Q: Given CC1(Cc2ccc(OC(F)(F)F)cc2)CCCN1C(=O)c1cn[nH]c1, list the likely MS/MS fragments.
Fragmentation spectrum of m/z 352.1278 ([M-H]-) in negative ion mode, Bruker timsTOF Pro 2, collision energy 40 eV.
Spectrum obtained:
67.0304	12	C3H3N2-
84.9908	32	CF3O-
94.0176	22	C4H2N2O-
122.0353	2	C5H4N3O-
136.0500	2	C6H6N3O-
175.0383	2	C8H6F3O-
176.0830	100	C9H10N3O-
195.0926	4
266.1295	24	C16H16N3O-
352.1281	61	C17H17F3N3O2-
CCS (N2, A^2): 183.8
